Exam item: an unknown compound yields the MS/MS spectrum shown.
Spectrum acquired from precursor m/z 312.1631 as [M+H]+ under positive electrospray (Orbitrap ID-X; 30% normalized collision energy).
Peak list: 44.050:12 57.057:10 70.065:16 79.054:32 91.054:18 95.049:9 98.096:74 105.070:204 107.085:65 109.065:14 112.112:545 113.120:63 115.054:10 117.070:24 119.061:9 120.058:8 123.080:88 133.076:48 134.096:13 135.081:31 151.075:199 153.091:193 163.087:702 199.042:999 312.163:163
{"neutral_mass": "311.1555", "precursor_ion": "C16H26NO3S+", "fragments": "199.042 C9H11O3S+, 112.112 C7H14N+, 105.070 C8H9+", "formula": "C16H25NO3S", "rdbe": "5", "groups": "methoxy, sulfonamide, benzene ring, piperidine", "smiles": "COc1c(C)cc(S(=O)(=O)N2CC(C)CC(C)C2)cc1C", "name": "1-[(4-methoxy-3,5-dimethylphenyl)sulfonyl]-3,5-dimethylpiperidine"}
